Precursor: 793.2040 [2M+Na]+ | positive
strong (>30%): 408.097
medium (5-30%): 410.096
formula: C17H18F3N3O2S
precursor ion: C34H36F6N6NaO4S2+
instrument: Bruker timsTOF Pro 2
collision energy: 60 eV
ccs: 256.9
